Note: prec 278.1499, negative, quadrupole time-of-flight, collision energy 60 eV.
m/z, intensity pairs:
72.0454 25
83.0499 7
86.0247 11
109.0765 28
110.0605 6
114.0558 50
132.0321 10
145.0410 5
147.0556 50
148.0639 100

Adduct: [M-H]-. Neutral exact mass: 279.1583. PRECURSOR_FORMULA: C14H20N3O3-. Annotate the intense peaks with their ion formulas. 148.0639 C8H8N2O-, 147.0556 C8H7N2O-, 114.0558 C5H8NO2-, 109.0765 C6H9N2-, 72.0454 C3H6NO-. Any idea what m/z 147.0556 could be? C8H7N2O-. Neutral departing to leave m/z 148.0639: C6H12NO2. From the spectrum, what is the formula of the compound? C14H21N3O3. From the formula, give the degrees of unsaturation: 6. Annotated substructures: carboxylic acid; amide; pyrazole. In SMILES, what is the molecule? Cc1nn(C)c(C)c1CCC(=O)N(CC(=O)O)C1CC1.
